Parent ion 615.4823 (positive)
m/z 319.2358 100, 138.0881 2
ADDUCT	[2M+Na]+
FORMULA	C17H32N2O2
PRECURSOR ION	C34H64N4NaO4+
RDBE	3
INSTRUMENT	Bruker timsTOF Pro 2
COLLISION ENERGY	60 eV
CCS	256.9
